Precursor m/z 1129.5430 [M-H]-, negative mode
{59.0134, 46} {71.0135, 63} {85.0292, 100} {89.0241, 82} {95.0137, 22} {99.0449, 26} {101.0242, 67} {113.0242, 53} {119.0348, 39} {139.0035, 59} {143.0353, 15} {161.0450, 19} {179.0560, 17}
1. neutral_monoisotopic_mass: 1130.5509
2. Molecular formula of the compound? C55H86O24
3. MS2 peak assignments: 119.0348 C4H7O4-; 113.0242 C5H5O3-; 101.0242 C4H5O3-; 99.0449 C5H7O2-; 89.0241 C3H5O3-; 85.0292 C4H5O2-; 71.0135 C3H3O2-; 59.0134 C2H3O2-
4. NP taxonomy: Terpenoids / Triterpenoids
5. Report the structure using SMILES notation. CC=C(C)C(=O)OC1C(O)C2(COC(C)=O)C(O)CC3(C)C(=CCC4C5(C)CCC(OC6OC(C(=O)O)C(OC7OC(CO)C(O)C(O)C7O)C(O)C6OC6OC(CO)C(O)C(O)C6O)C(C)(CO)C5CCC43C)C2CC1(C)C
6. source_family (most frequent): Sapindaceae
7. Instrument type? Orbitrap ID-X
8. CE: 30% (normalized)
